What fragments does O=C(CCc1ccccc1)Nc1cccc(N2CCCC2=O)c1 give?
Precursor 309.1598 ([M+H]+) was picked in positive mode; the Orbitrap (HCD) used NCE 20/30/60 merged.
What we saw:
- SMALL PEAKS, below 5%: 115.0538, 108.0439, 86.0961
- MID-SIZE PEAKS, 5-30%: 291.1494, 160.0753, 159.0914, 156.0805, 129.0694, 121.0756, 92.0491, 91.0538, 69.0331
- BIG PEAKS, above 30% of base peak: 309.1599, 184.0755, 177.1021, 105.0695
